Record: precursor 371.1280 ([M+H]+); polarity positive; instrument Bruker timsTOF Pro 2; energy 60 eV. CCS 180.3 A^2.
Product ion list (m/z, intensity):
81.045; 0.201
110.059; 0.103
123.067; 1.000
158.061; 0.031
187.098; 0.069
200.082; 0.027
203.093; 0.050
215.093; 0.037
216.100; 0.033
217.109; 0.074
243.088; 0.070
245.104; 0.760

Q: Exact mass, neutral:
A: 370.1197
Q: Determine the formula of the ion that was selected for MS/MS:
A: C19H20ClN4O2+
Q: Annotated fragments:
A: 245.104 C12H13N4O2+, 243.088 C12H11N4O2+, 217.109 C11H13N4O+, 215.093 C11H11N4O+, 203.093 C10H11N4O+, 187.098 C10H11N4+, 123.067 C5H7N4+
Q: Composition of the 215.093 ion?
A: C11H11N4O+
Q: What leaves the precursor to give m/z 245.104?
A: C7H7Cl
Q: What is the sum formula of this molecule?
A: C19H19ClN4O2
Q: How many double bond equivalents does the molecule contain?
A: 12
Q: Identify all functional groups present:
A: methoxy, aniline nitrogen, benzene ring, pyrimidine, aryl chloride
Q: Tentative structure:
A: COc1cc(Cc2cnc(N)nc2N)ccc1OCc1ccc(Cl)cc1
